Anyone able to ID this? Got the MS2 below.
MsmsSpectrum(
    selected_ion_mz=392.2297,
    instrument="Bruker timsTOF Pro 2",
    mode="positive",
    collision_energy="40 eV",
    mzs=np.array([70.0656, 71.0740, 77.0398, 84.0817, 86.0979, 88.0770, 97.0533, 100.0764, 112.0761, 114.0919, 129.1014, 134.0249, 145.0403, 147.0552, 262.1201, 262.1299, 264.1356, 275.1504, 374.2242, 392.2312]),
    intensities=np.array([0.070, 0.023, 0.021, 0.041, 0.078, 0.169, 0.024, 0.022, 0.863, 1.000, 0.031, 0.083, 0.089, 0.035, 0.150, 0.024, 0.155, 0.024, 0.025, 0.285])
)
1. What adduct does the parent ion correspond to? [M+H]+
2. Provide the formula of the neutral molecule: C19H29N5O4
3. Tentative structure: O1CCN(C)CC1CNC(=O)c1cncc(C(=O)NCC2CN(C)CCO2)c1
